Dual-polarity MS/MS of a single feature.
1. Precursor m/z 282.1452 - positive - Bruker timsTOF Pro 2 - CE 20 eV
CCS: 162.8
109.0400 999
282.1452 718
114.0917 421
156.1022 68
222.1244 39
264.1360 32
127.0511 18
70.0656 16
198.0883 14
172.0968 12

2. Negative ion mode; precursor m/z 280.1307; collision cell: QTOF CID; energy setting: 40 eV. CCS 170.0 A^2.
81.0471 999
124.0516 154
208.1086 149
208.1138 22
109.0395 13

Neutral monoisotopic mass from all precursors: 281.1379 from 282.1452 as [M+H]+, 281.1380 from 280.1307 as [M-H]-.
1. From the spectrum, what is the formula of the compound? C13H19N3O4
2. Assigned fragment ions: from the [M+H]+ precursor, 264.1360 C13H18N3O3+, 222.1244 C11H16N3O2+, 156.1022 C8H14NO2+, 114.0917 C6H12NO+, 109.0400 C5H5N2O+
3. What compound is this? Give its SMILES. C1CCOC1CN(CCC(=O)O)C(=O)c1cnn(C)c1
